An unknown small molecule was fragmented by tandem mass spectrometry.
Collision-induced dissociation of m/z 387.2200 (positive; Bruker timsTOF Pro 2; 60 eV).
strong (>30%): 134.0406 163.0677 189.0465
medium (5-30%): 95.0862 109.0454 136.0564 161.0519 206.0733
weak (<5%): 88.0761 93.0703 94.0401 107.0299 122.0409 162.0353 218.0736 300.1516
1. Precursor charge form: [M+H]+
2. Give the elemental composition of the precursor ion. C21H28FN4O2+
3. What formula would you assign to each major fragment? 189.0465 C10H6FN2O+; 163.0677 C9H8FN2+; 161.0519 C9H6FN2+
4. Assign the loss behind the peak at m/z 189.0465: C11H22N2O
5. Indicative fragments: 109.0454 = fluorobenzyl
6. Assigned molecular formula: C21H27FN4O2
7. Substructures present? amide; tertiary amine; benzene ring; morpholine; imidazole; aryl fluoride
8. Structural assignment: O=C(NCC1(N2CCOCC2)CCCCC1)c1cncn1-c1ccc(F)cc1
